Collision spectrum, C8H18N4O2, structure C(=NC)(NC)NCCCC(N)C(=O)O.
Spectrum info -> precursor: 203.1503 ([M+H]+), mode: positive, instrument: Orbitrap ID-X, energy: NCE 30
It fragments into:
70.065|100 "C4H8N+"
71.060|42 "C3H7N2+"
88.087|19 "C3H10N3+"
115.087|14 "C5H11N2O+"
116.071|62 "C5H10NO2+"
133.097|6 "C5H13N2O2+"
158.129|13 "C7H16N3O+"
172.108|13 "C7H14N3O2+"
